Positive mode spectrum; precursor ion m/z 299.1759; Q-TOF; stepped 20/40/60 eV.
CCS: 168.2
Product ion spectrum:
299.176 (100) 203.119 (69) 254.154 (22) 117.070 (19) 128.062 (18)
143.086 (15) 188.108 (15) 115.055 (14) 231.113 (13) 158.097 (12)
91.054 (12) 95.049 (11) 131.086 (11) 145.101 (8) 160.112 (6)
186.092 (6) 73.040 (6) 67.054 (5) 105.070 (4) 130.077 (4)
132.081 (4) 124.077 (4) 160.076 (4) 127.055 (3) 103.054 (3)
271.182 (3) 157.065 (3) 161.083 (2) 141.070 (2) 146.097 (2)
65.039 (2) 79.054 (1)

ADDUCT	[M+H-CH3OH]+
NEUTRAL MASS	330.1943
CANDIDATE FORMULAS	C19H26N2O3 (+1.5 ppm), C16H27FN2O4 (-2.0 ppm), C16H30N2O3S (-8.7 ppm); 25 CHNOPSFCl formulas within 10 ppm
FORMULA	C19H26N2O3
FRAGMENTS	254.154 C17H20NO+, 231.113 C13H15N2O2+, 203.119 C12H15N2O+, 188.108 C12H14NO+, 143.086 C11H11+, 128.062 C10H8+, 117.070 C9H9+, 115.055 C9H7+
NEUTRAL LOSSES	CH3NO (formamide (or NH3 + CO)) to 254.154
RDBE	8
GROUPS	amide, methoxy, benzene ring, piperidine
SMILES	COC(C)(C(=O)N1CCC(C(N)=O)(c2ccccc2)CC1)C1CC1
NAME	1-(2-cyclopropyl-2-methoxypropanoyl)-4-phenylpiperidine-4-carboxamide
